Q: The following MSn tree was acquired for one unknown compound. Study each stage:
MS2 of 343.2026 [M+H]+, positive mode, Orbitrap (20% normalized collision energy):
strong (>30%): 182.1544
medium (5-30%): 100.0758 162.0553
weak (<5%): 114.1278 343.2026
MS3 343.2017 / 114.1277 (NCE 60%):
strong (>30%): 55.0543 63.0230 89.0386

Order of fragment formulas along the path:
C20H27N2O3+, minus C13H11NO3 gives C7H16N+
FORMULA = C20H26N2O3
SMILES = c12ccc(=O)[nH]c1ccc(OCCCC(=O)N(C)C1CCCCC1)c2
NAME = cilostamide
